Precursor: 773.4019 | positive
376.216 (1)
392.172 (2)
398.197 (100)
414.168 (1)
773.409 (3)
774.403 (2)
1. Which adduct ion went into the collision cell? [2M+Na]+
2. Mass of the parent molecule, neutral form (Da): 375.2059
3. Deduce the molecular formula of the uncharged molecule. C22H25N5O
4. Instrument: Bruker timsTOF Pro 2
5. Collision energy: stepped 20/40/60 eV
6. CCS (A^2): 265.9
